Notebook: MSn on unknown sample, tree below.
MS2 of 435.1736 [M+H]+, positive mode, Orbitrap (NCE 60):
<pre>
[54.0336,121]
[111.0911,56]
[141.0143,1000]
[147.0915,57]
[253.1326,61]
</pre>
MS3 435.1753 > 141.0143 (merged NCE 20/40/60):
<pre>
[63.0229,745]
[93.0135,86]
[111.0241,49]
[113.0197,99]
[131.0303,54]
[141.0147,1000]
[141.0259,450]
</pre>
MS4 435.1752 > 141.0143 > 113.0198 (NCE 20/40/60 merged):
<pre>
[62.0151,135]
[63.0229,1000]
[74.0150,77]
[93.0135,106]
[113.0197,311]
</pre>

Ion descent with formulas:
C23H21F2N6O+ -(C16H18N6)-> C7H3F2O+ -(CO)-> C6H3F2+
Formula	C23H20F2N6O
Smiles	Cc1nn(-c2ccc(Nc3ccc(NC(=O)c4c(F)cccc4F)cc3)nn2)c(C)c1C
